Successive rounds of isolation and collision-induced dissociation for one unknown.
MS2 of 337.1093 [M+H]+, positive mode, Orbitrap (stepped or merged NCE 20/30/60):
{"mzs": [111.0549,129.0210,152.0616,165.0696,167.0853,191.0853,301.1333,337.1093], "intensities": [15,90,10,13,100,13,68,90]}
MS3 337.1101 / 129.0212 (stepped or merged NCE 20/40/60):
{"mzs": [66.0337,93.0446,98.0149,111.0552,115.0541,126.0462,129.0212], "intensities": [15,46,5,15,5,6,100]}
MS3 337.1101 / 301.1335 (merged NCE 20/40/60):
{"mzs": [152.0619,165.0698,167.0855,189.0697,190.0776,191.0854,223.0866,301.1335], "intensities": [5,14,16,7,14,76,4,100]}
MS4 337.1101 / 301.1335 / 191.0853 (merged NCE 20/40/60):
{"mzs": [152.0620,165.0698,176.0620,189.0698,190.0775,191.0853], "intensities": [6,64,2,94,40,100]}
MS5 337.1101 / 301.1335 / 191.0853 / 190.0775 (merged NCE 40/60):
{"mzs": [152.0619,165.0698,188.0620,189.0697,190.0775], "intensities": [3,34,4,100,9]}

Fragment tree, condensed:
C20H18ClN2O+, minus C15H12O gives C5H6ClN2+
C20H18ClN2O+, minus ClH gives C20H17N2O+, minus C5H6N2O gives C15H11+, minus H gives C15H10+
Formula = C20H17ClN2O
Name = N-(2-chloropyridin-3-yl)-3,3-diphenylpropanamide
Smiles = O=C(CC(c1ccccc1)c1ccccc1)Nc1cccnc1Cl
